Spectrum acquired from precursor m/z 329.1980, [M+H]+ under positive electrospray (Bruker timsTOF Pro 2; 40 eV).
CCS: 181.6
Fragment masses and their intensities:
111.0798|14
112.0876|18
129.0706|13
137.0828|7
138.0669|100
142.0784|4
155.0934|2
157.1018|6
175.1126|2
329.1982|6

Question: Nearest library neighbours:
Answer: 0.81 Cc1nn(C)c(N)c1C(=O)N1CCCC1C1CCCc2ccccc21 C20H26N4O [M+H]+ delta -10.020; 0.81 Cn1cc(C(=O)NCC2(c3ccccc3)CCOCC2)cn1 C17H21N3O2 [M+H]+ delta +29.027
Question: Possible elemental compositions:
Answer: C18H24N4O2 (+2.4 ppm), C10H28N6O4S (+4.4 ppm), C11H21FN10O (+7.1 ppm), C15H28N4O2S (-7.8 ppm), C13H22F2N8 (-8.6 ppm); 30 CHNOPSFCl formulas within 10 ppm
Question: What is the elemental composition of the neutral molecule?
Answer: C18H24N4O2
Question: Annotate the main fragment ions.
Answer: 138.0669 C6H8N3O+, 129.0706 C10H9+, 112.0876 C5H10N3+
Question: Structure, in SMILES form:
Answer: CCC1(CNC(=O)c2c(C)nn(C)c2N)OCCc2ccccc21
